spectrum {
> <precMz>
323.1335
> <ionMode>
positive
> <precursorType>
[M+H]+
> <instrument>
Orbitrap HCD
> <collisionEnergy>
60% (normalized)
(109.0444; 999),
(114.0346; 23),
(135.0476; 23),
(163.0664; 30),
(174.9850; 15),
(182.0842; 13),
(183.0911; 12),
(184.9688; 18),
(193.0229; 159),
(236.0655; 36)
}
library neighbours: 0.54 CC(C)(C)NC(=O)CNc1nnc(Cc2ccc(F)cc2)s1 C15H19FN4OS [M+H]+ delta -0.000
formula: C15H19FN4OS
smiles: CC(C)NC(=O)CN(C)c1nnc(Cc2ccc(F)cc2)s1
